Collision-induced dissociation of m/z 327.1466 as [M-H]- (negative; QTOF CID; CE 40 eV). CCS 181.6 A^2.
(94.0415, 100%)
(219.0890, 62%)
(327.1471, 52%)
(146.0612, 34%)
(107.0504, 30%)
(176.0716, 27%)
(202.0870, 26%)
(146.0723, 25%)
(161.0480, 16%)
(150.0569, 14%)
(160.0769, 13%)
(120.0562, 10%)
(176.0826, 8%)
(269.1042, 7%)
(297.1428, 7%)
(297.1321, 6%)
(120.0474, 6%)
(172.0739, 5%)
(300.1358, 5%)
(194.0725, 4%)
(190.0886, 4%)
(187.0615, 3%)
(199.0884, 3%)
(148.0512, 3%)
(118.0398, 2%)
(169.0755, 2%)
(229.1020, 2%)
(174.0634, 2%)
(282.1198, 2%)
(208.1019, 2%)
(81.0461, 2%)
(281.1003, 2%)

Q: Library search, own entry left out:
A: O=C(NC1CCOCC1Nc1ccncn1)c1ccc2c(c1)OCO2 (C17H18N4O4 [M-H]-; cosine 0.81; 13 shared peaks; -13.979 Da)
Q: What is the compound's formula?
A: C17H20N4O3
Q: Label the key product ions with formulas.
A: 219.0890 C10H11N4O2-; 146.0612 C9H8NO-; 94.0415 C4H4N3-
Q: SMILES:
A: O=C(NC1CCOCC1Nc1ccncn1)c1cccc(CO)c1
